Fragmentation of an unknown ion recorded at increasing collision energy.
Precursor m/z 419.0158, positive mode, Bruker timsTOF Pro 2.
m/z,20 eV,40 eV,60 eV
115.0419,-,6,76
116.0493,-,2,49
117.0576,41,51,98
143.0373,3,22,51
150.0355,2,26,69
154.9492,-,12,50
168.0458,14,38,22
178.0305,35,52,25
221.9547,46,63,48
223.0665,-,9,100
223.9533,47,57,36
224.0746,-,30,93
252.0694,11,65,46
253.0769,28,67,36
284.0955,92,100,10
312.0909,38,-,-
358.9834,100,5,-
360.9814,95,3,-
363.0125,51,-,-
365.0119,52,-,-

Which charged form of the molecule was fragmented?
[M+H]+
Assign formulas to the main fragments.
178.0305 C9H5FNO2+, 168.0458 C8H7FNO2+, 154.9492 C6H4Br+, 150.0355 C8H5FNO+, 116.0493 C8H6N+
Predicted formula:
C17H12BrFN4O3
Enter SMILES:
COC(=O)c1cc(NC(=O)c2cn(-c3ccccc3Br)nn2)ccc1F
